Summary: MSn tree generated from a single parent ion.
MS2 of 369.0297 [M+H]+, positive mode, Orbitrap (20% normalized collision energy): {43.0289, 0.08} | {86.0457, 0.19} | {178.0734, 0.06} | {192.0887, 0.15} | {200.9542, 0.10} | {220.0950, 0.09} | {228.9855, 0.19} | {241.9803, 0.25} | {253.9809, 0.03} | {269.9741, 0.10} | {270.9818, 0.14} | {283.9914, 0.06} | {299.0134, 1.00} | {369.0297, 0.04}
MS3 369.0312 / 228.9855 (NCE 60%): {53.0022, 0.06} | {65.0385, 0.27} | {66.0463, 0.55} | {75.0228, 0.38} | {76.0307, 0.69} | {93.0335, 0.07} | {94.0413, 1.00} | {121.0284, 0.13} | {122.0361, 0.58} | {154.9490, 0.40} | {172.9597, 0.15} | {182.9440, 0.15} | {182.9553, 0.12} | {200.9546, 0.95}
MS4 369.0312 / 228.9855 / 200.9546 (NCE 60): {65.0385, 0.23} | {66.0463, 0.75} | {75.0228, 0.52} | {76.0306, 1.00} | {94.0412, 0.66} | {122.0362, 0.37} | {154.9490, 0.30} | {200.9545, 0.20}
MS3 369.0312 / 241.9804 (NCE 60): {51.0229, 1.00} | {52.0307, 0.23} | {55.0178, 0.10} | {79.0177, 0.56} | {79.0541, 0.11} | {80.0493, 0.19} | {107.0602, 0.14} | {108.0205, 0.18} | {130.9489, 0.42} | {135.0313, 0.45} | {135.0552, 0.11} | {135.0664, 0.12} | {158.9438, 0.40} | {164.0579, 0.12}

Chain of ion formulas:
C12H14BrN6O3+, minus C3H4N6O gives C9H10BrO2+, minus C2H4 gives C7H6BrO2+
C12H14BrN6O3+, minus C3H5N5O gives C9H9BrNO2+
Provide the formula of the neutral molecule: C12H13BrN6O3
Top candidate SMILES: CCOc1cc(C=Nn2nnnc2N)c(Br)cc1OC(C)=O
